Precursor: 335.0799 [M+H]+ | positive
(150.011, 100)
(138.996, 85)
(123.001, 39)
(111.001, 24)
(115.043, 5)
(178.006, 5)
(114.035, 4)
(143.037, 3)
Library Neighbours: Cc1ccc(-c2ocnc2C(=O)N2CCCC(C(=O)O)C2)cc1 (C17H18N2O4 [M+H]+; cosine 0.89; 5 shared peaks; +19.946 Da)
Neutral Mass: 334.0720
Candidate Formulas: C16H15ClN2O4 (+1.8 ppm), C10H15F4N2O4P (+6.2 ppm), C16H15ClF4O (-6.4 ppm); 99 CHNOPSFCl formulas within 10 ppm
Formula: C16H15ClN2O4
Fragments: 178.006 C9H5ClNO+; 150.011 C8H5ClN+; 115.043 C8H5N+; 114.035 C8H4N+; 111.001 C6H4Cl+
Smiles: CC1(C(=O)O)CCN(C(=O)c2ncoc2-c2ccccc2Cl)C1
Instrument: Bruker timsTOF Pro 2
Collision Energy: 60 eV
Ccs: 167.7
